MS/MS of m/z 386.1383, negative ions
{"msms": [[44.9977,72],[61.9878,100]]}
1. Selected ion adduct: [M+Cl]-
2. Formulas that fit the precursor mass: C19H21N5O2 (-1.8 ppm), C12H26F4N3O2P (-2.8 ppm), C13H26ClF4N3O (-3.3 ppm), C12H26N5O5P (+5.0 ppm); 20 CHNOPSFCl formulas within 5 ppm
3. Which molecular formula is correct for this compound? C19H21N5O2
4. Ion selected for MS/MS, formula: C19H21ClN5O2-
5. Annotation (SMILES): O=C(NCCc1cccc(OC)c1)NCc1ccc(-n2ccnc2)nc1
6. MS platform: Orbitrap ID-X
7. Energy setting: 60% (normalized)
